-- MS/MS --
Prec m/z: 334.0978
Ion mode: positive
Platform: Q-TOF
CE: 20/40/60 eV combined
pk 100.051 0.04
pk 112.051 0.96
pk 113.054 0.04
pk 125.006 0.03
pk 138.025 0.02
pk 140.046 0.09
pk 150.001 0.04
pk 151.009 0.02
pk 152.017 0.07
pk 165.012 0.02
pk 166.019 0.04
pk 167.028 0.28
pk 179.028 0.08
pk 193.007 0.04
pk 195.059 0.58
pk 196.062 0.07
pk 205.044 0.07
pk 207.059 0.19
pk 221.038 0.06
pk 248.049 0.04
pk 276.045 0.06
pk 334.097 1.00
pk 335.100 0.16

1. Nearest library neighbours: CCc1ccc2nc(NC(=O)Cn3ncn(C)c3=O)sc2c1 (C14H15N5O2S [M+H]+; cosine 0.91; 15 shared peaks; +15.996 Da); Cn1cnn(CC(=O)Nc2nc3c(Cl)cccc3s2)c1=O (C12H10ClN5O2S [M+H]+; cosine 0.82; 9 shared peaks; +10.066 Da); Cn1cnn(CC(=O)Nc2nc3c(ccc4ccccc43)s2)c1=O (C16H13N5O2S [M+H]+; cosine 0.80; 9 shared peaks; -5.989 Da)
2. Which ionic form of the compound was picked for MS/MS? [M+H]+
3. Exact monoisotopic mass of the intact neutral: 333.0896
4. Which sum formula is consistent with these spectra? C14H15N5O3S
5. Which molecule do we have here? N-(6-ethoxy-1,3-benzothiazol-2-yl)-2-(4-methyl-5-oxo-4,5-dihydro-1H-1,2,4-triazol-1-yl)acetamide
6. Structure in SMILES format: CCOc1ccc2nc(NC(=O)Cn3ncn(C)c3=O)sc2c1
